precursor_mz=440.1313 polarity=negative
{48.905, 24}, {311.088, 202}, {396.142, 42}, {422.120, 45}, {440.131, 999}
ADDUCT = [M-H]-
NEUTRAL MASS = 441.1397
CANDIDATE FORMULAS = C19H19N7O6 (-2.5 ppm), C19H30ClF2NO2S2 (+2.5 ppm), C16H28FN3O6S2 (-4.0 ppm), C14H22ClF6N5O2 (+4.4 ppm); 109 CHNOPSFCl formulas within 5 ppm
FORMULA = C19H19N7O6
FRAGMENTS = 422.120 C19H16N7O5-; 396.142 C18H18N7O4-
CLASS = Carboxylic acids and derivatives / Amino acids, peptides, and analogues
NP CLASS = Alkaloids / Pseudoalkaloids
NAME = 2-((4-((2-Amino-4-Oxo-1H-Pteridin-6-Yl)Methylamino)Benzoyl)Amino)Pentanedioic Acid
SMILES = c1(NCc2cnc3[nH]c(N)nc(=O)c3n2)ccc(C(=O)NC(CCC(=O)O)C(=O)O)cc1
REPORTED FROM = Arabidopsis thaliana, Angelica sinensis, among others
INSTRUMENT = Orbitrap ID-X
COLLISION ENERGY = NCE 20%
